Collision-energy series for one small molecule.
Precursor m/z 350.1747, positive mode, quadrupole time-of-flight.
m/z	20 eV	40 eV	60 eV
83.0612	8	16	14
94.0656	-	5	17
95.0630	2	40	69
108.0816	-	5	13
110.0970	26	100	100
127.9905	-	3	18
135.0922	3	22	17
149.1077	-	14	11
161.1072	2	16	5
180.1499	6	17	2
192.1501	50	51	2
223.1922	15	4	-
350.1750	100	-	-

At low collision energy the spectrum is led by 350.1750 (C17H25ClN5O+); at high energy, 110.0970 (C7H12N+) takes over.
ADDUCT	[M+H]+
FORMULA	C17H24ClN5O
SMILES	CN(CC1CCCN(C)C1c1cncn1C)C(=O)c1cc(Cl)c[nH]1
